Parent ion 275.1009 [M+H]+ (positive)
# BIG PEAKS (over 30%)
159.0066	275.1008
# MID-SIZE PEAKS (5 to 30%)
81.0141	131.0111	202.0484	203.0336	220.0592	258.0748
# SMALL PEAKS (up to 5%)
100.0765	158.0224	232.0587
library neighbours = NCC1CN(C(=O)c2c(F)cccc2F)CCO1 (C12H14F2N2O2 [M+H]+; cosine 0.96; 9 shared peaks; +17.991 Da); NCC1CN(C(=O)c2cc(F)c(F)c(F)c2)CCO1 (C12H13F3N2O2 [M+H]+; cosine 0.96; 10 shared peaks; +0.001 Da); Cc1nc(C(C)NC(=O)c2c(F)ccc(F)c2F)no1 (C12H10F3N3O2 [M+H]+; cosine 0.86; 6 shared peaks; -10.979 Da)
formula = C12H13F3N2O2
fragments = 258.0748 C12H11F3NO2+; 203.0336 C9H6F3O2+; 202.0484 C9H7F3NO+; 159.0066 C7H2F3O+; 131.0111 C6H2F3+
neutral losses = H3N (ammonia) to 258.0748
name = 1-[4-(2,4,6-trifluorobenzoyl)morpholin-2-yl]methanamine
smiles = C1(CN)CN(C(=O)c2c(F)cc(F)cc2F)CCO1
instrument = Bruker timsTOF Pro 2
collision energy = stepped 20/40/60 eV
ccs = 155.1
